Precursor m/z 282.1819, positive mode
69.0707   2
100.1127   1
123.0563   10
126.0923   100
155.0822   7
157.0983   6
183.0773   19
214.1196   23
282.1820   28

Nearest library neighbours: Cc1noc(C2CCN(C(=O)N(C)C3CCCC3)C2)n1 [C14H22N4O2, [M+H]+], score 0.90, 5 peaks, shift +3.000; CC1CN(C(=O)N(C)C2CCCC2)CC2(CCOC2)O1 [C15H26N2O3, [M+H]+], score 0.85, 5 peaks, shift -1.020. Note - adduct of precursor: [M+H]+. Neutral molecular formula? C14H23N3O3. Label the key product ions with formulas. 214.1196 C9H16N3O3+, 183.0773 C8H11N2O3+, 155.0822 C7H11N2O2+, 126.0923 C7H12NO+, 123.0563 C6H7N2O+. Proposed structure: CN(C(=O)N1CCC2OCC(=O)NC2C1)C1CCCC1. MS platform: Bruker timsTOF Pro 2. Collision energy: 20 eV. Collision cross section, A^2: 164.6.
